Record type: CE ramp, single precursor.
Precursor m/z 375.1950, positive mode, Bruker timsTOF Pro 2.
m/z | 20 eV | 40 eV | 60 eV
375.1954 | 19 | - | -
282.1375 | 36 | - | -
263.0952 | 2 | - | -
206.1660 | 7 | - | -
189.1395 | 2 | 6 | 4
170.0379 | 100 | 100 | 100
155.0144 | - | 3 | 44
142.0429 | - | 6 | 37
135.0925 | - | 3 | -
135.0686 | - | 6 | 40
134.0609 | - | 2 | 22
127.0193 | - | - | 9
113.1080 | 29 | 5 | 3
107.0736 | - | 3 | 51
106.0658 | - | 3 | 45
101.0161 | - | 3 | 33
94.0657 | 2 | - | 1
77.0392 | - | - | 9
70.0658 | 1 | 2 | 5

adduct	[M+H]+
fragments	282.1375 C14H21ClN3O+; 170.0379 C8H9ClNO+; 142.0429 C7H9ClN+; 134.0609 C8H8NO+; 113.1080 C6H13N2+; 107.0736 C7H9N+; 106.0658 C7H8N+
formula	C20H27ClN4O
name	N-[1-(5-chloro-6-methoxypyridin-3-yl)ethyl]-1-[2-(pyridin-4-yl)ethyl]piperidin-4-amine
smiles	COc1ncc(C(C)NC2CCN(CCc3ccncc3)CC2)cc1Cl
